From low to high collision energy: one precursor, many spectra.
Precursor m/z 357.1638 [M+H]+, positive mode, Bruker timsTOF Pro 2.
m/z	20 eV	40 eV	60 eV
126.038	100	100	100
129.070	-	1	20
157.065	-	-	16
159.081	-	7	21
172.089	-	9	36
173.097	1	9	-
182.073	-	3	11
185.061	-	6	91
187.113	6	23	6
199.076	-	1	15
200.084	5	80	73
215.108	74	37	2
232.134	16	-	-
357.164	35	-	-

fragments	232.134 C14H18NO2+; 215.108 C14H15O2+; 200.084 C13H12O2+; 199.076 C13H11O2+; 187.113 C13H15O+; 185.061 C12H9O2+; 182.073 C13H10O+; 172.089 C12H12O+
formula	C20H24N2O2S
smiles	Cc1cc2c(cc1C)C1(CCO2)CC1C(=O)NC(C)(C)c1nccs1
